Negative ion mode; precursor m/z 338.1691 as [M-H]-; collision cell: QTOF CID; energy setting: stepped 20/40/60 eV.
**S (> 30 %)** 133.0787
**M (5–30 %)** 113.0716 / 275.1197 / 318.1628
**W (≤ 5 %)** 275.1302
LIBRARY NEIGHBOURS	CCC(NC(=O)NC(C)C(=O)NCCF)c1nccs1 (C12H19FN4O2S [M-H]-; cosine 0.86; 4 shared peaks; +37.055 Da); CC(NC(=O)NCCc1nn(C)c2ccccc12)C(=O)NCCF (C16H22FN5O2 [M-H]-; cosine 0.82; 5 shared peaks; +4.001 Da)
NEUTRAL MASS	339.1758
FORMULA	C17H23F2N3O2
FRAGMENTS	318.1628 C17H21FN3O2-, 275.1197 C15H16FN2O2-, 133.0787 C5H10FN2O-
NEUTRAL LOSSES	FH (hydrogen fluoride) to 318.1628
SMILES	CC(NC(=O)NCC1(c2ccc(F)cc2)CCC1)C(=O)NCCF
NAME	N-(2-fluoroethyl)-2-[({[1-(4-fluorophenyl)cyclobutyl]methyl}carbamoyl)amino]propanamide
